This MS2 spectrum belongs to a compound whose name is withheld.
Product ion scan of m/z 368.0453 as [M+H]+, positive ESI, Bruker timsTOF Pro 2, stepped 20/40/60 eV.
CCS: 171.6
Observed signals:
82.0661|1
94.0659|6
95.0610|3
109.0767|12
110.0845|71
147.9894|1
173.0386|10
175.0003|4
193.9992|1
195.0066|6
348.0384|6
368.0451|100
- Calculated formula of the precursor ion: C13H14ClF3N3O2S+
- What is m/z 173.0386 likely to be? C6H9N2O2S+
- Which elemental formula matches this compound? C13H13ClF3N3O2S
- Report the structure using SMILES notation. Cc1c(S(=O)(=O)Nc2ccc(Cl)cc2C(F)(F)F)c(C)nn1C
